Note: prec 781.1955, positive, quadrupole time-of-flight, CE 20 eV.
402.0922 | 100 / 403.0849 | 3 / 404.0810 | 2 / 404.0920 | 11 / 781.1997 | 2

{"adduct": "[2M+Na]+", "formula": "C17H21N3O3S2"}
